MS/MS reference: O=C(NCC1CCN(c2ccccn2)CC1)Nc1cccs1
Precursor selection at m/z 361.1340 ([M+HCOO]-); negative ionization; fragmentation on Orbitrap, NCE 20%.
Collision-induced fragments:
dominant: 315.128
intermediate: 98.007 44.998
